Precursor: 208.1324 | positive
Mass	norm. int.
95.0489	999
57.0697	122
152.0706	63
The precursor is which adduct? [M+H]+
Monoisotopic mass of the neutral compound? 207.1259
Candidate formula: C12H17NO2
Chemotaxonomic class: Benzene and substituted derivatives / Phenyl methylcarbamates
Tentative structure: CCC(C)c1ccccc1OC(=O)NC
What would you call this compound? Fenobucarb
Instrument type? Orbitrap ID-X
Collision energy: NCE 20%
